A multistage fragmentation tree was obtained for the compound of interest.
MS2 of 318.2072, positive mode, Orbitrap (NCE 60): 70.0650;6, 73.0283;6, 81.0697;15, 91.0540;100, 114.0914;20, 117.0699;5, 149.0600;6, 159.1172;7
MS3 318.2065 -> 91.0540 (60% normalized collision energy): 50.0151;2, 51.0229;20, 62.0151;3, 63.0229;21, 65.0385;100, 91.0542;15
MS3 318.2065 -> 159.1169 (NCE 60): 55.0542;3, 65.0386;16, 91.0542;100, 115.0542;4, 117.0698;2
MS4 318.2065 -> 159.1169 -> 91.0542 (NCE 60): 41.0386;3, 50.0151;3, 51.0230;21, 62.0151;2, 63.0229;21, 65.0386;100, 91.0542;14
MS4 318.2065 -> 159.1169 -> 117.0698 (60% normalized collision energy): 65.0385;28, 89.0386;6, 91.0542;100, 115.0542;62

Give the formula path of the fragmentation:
C19H28NO3+ -(C12H21NO3)-> C7H7+
C19H28NO3+ -(C7H13NO3)-> C12H15+ -(C5H8)-> C7H7+
C19H28NO3+ -(C7H13NO3)-> C12H15+ -(C3H6)-> C9H9+
{"adduct": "[M+H]+", "formula": "C19H27NO3", "class": "Morpholines", "smiles": "O=C(OCCN1CCOCC1)C1(c2ccccc2)CCCCC1"}
